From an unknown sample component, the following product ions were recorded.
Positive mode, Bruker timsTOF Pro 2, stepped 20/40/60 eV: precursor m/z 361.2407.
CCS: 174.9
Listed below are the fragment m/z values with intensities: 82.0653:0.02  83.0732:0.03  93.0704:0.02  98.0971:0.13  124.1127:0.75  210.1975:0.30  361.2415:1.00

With [M+H]+ as the ion type, we get M = 361.2407 - 1.0073 = 360.2334.
Of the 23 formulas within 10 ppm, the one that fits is C20H29FN4O (+2.5 ppm, RDBE 8).
My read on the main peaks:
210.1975 C12H24N3+, loss of C8H6FNO
124.1127 C8H14N+, loss of C12H16FN3O
98.0971 C6H12N+, loss of C14H18FN3O
Our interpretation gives N-[(3-fluorophenyl)methyl]-4-{8-methyl-8-azabicyclo[3.2.1]octan-3-yl}piperazine-1-carboxamide (C20H29FN4O): O=C(NCc1cccc(F)c1)N1CCN(C2CC3CCC(C2)N3C)CC1
